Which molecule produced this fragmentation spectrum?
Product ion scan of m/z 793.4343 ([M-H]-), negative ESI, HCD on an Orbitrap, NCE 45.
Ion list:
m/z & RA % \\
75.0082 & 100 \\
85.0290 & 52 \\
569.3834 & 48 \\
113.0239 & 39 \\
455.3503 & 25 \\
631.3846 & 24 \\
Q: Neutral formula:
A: C42H66O14
Q: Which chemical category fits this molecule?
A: Prenol lipids / Terpene glycosides
Q: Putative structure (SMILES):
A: C1(OC2CCC3(C)C(CCC4(C)C3CC=C3C5CC(C)(C)CCC5(C(=O)OC5OC(CO)C(O)C(O)C5O)CCC34C)C2(C)C)OC(C(=O)O)C(O)C(O)C1O
Q: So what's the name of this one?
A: Wedelin
